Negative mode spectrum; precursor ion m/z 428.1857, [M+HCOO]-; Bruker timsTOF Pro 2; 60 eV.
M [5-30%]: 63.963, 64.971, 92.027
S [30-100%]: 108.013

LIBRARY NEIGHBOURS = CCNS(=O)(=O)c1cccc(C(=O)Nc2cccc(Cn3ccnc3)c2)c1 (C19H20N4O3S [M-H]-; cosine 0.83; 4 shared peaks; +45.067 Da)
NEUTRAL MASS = 383.1879
CANDIDATE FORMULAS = C18H29N3O4S (-1.0 ppm), C18H35ClFNS2 (-2.2 ppm), C17H32F2NO2PS (+4.1 ppm), C20H27F2NO4 (-8.7 ppm), C18H29ClF3NO2 (+9.4 ppm); 65 CHNOPSFCl formulas within 10 ppm
FORMULA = C18H29N3O4S
RDBE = 6
GROUPS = amide; tertiary amine; sulfonamide; benzene ring; morpholine
SMILES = CC(C)CN1CCOC(CNC(=O)c2cccc(S(=O)(=O)N(C)C)c2)C1
NAME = 3-(dimethylsulfamoyl)-N-{[4-(2-methylpropyl)morpholin-2-yl]methyl}benzamide
